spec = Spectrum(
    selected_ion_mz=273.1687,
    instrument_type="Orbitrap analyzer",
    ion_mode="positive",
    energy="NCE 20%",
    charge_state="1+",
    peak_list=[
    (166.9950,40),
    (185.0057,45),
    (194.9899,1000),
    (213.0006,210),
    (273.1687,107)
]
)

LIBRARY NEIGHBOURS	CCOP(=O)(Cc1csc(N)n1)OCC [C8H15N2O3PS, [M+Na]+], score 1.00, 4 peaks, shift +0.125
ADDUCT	[M+Na]+
NEUTRAL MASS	250.1794
FORMULA	C13H22N4O
PRECURSOR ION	C13H22N4NaO+
